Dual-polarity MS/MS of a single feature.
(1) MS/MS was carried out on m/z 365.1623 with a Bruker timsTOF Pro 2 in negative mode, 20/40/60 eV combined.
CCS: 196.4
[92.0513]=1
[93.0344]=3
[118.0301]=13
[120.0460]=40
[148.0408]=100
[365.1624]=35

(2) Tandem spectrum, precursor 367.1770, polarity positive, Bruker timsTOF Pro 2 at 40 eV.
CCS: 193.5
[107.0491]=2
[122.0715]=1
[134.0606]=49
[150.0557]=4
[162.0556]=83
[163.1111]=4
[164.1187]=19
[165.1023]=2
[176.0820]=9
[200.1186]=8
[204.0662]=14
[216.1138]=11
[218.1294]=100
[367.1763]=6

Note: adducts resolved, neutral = 366.1696 from 365.1623 as [M-H]-, 366.1697 from 367.1770 as [M+H]+.
What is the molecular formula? C20H22N4O3
For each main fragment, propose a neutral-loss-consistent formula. from the [M-H]- precursor, 148.0408 C8H6NO2-, 120.0460 C7H6NO-, 118.0301 C7H4NO-
Best-matching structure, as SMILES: O=C(CCN1C(=O)COc2ccccc21)Nc1ccc(N2CCCC2)nc1
Identity: 3-(3-oxo-3,4-dihydro-2H-1,4-benzoxazin-4-yl)-N-[6-(pyrrolidin-1-yl)pyridin-3-yl]propanamide
